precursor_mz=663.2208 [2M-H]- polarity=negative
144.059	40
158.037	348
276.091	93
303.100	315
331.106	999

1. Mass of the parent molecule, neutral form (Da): 332.1134
2. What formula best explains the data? C16H12N8O
3. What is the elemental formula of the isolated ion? C32H23N16O2-
4. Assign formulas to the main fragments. 331.106 C16H11N8O-
5. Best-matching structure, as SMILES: O=C(Nc1cccc(-n2cnnn2)c1)c1ccc(-n2cncn2)cc1
6. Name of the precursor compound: N-[3-(1H-1,2,3,4-tetrazol-1-yl)phenyl]-4-(1H-1,2,4-triazol-1-yl)benzamide
7. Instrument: Bruker timsTOF Pro 2
8. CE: stepped 20/40/60 eV
9. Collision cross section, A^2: 253.2
